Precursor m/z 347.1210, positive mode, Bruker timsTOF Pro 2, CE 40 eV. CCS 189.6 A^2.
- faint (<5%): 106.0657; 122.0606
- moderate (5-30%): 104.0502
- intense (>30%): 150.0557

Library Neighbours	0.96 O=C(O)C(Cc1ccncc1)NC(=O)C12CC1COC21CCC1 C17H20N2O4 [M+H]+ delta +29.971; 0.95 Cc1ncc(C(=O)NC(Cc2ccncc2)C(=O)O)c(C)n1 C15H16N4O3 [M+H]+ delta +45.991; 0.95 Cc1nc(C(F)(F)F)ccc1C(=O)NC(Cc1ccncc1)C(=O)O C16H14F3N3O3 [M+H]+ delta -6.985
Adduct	[M+H]+
Candidate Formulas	C21H18N2OS (-0.8 ppm), C18H16F2N2O3 (+2.4 ppm), C12H18F4N2O5 (-4.2 ppm), C11H22O12 (+7.5 ppm), C10H18N8O4S (-10.0 ppm); 87 CHNOPSFCl formulas within 10 ppm
Formula	C18H16F2N2O3
Name	2-{[2-(3,4-difluorophenyl)cyclopropyl]formamido}-3-(pyridin-4-yl)propanoic acid
Smiles	O=C(O)C(Cc1ccncc1)NC(=O)C1CC1c1ccc(F)c(F)c1
